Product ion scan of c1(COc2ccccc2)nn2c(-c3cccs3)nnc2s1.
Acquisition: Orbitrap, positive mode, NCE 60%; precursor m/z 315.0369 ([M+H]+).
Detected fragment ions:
over 30%: 110.0055, 126.9666, 194.9918
5 to 30%: 57.9868, 79.0538 [C6H7+], 85.9929, 95.0487 [C6H7O+], 105.0443, 108.9976, 134.0056, 152.0274, 166.9857, 222.0029
up to 5%: 107.0486 [C7H7O+], 153.9776, 189.0226
